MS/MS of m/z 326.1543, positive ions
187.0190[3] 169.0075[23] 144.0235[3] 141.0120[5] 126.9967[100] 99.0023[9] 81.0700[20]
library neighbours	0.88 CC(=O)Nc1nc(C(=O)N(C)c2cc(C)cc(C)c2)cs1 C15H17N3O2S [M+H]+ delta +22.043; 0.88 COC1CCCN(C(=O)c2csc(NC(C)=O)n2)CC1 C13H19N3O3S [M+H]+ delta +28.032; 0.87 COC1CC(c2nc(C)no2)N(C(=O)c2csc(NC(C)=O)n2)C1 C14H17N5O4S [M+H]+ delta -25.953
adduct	[M+H]+
candidate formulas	C23H19NO (+1.1 ppm), C14H28ClNO3S (-2.5 ppm), C15H23N3O3S (+3.1 ppm), C12H27N3O3S2 (-7.3 ppm), C10H21F2N7OS (-8.0 ppm); 36 CHNOPSFCl formulas within 10 ppm
formula	C15H23N3O3S
precursor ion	C15H24N3O3S+
fragments	169.0075 C6H5N2O2S+; 141.0120 C5H5N2OS+; 126.9967 C4H3N2OS+; 99.0023 C3H3N2S+; 81.0700 C6H9+
groups	amide; alcohol; thiazole
smiles	CC(=O)Nc1nc(C(=O)NC(CCO)C2CCCCC2)cs1
instrument	Bruker timsTOF Pro 2
collision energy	60 eV
ccs	269.6
